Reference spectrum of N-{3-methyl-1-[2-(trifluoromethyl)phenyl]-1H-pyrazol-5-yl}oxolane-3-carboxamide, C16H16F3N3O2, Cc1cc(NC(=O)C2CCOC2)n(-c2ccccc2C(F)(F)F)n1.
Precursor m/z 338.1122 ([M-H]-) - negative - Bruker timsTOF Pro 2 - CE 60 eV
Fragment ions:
| m/z | rel. int. | ion |
|---|---|---|
| 135.0359 | 100 |  |
| 161.0215 | 61 |  |
| 145.0268 | 58 | C7H4F3- |
| 106.0407 | 41 | C5H4N3- |
| 163.0508 | 20 | C8H7N2O2- |
| 160.0376 | 19 |  |
| 185.0377 | 18 |  |
| 139.0512 | 18 |  |
| 134.0283 | 16 |  |
| 122.0357 | 13 | C5H4N3O- |
| 180.0573 | 10 |  |
| 138.0557 | 10 |  |
CCS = 175.2
